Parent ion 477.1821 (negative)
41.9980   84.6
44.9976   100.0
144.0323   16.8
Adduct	[M+HCOO]-
Neutral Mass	432.1831
Candidate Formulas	C21H25F5N2O2 (+0.6 ppm), C18H29FN4O5S (-0.9 ppm), C21H28N4O4S (+1.8 ppm), C12H33N8O3PS2 (-3.6 ppm), C20H31Cl2FN4O (-4.6 ppm); 85 CHNOPSFCl formulas within 5 ppm
Formula	C21H28N4O4S
Precursor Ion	C22H29N4O6S-
Fragments	41.9980 CNO-
Smiles	O=C(NC1CCCCCC1)c1nnc(-c2ccc(S(=O)(=O)N3CCCCC3)cc2)o1
Name	N-CYCLOHEPTYL-5-[4-(PIPERIDINE-1-SULFONYL)PHENYL]-1,3,4-OXADIAZOLE-2-CARBOXAMIDE
Instrument	Orbitrap ID-X
Collision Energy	60% (normalized)
